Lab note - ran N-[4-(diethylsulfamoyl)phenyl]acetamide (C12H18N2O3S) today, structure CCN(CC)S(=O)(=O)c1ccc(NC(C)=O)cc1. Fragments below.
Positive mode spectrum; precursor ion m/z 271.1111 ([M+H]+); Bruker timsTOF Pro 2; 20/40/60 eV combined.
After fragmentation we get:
msms <- data.frame(mass_to_charge = c(198.022, 134.061, 108.045, 65.039, 92.050, 93.034, 72.081, 150.055, 162.067, 74.097, 200.020, 271.111, 80.050, 156.012, 106.066, 77.039, 79.055),
  i = c(100, 69, 43, 21, 20, 20, 13, 9, 8, 7, 7, 7, 6, 6, 6, 6, 3))
